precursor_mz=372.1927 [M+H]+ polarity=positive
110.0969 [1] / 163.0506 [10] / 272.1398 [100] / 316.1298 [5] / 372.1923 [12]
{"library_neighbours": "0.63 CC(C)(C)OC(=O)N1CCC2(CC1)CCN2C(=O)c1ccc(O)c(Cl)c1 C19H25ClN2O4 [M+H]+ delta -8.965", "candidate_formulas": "C13H22F5N7 (-0.7 ppm), C20H25N3O4 (+2.5 ppm), C13H22FN9O3 (+6.6 ppm), C25H25NO2 (-8.4 ppm), C18H24F3N3O2 (+9.1 ppm); 57 CHNOPSFCl formulas within 10 ppm", "formula": "C20H25N3O4", "neutral_losses": "C4H8 (butene) to 316.1298, C5H8O2 (a Boc group, as isobutene + CO2) to 272.1398", "smiles": "CC(C)(C)OC(=O)N1CC2CCC(OC(=O)c3cn4ccccc4n3)C2C1", "instrument": "Bruker timsTOF Pro 2", "collision_energy": "20 eV", "ccs": "185.2"}
